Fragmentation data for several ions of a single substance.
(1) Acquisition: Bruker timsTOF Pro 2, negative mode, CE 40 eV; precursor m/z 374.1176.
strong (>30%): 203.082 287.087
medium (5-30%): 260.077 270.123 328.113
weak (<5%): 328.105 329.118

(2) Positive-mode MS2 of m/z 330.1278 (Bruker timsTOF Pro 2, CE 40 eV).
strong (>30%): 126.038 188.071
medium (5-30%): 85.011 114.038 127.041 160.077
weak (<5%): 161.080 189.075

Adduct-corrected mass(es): 329.1194 from 374.1176 as [M+HCOO]-, 329.1205 from 330.1278 as [M+H]+.
FORMULA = C17H19N3O2S
FRAGMENTS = from the [M+H]+ precursor, 188.071 C11H10NO2+; 160.077 C10H10NO+; 126.038 C6H8NS+; 114.038 C5H8NS+
SMILES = Cc1nc(C)c(CNC(=O)c2cccc(N3CCCC3=O)c2)s1
